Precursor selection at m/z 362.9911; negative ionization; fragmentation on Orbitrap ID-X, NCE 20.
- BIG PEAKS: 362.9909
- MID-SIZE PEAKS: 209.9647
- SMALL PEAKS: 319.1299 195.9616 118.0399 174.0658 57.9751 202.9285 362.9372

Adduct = [M-H]-
Neutral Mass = 363.9997
Formula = C15H7ClF2N4OS
Groups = aniline nitrogen, benzene ring, pyrimidine, aryl fluoride, aryl chloride
Smiles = O=c1c2ccc(Cl)cc2nc2sc(Nc3cc(F)ccc3F)nn12
